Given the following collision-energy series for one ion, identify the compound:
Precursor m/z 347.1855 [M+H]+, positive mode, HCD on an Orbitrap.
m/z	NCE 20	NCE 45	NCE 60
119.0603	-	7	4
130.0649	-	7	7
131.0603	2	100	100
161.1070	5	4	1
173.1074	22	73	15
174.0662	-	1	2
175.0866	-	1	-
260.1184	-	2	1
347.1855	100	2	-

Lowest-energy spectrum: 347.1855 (C21H23N4O+) on top. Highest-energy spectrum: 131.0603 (C8H7N2+) on top.
Suggest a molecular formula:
C21H22N4O
Putative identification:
2-(1H-INDOL-3-YL)-N-{[1-(PROPAN-2-YL)-1H-1,3-BENZODIAZOL-5-YL]METHYL}ACETAMIDE
Canonical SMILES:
CC(C)n1cnc2cc(CNC(=O)Cc3c[nH]c4ccccc34)ccc21
